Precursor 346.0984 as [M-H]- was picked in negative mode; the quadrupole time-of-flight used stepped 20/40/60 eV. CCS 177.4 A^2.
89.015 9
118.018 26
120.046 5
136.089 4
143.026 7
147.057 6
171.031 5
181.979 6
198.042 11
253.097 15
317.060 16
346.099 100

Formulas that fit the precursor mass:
C15H17N5O3S (+1.3 ppm), C8H20ClFN7O3P (+5.5 ppm), C14H22Cl2F3NO (+7.6 ppm), C12H27Cl2N3S2 (+9.6 ppm); 82 CHNOPSFCl formulas within 10 ppm
From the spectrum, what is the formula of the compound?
C15H17N5O3S
The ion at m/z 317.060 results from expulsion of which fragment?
C2H5
Write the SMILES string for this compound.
CCc1noc2ncc(S(=O)(=O)Nc3ccnn3CC3CC3)cc12
